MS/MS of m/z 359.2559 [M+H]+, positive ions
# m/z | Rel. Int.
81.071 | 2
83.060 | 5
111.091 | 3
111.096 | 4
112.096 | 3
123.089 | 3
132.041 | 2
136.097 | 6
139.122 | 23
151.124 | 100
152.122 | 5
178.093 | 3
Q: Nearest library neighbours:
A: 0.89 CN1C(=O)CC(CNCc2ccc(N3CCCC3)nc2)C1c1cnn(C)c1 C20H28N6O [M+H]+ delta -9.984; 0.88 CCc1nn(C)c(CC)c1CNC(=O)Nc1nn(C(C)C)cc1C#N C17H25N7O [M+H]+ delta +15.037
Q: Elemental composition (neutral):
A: C19H30N6O
Q: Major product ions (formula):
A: 151.124 C9H15N2+, 139.122 C8H15N2+, 136.097 C8H12N2+
Q: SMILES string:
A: CCc1nn(C)c(CC)c1CNCC1CC(=O)N(C)C1c1cnn(C)c1
Q: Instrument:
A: Bruker timsTOF Pro 2
Q: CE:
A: 40 eV
Q: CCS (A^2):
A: 259.2
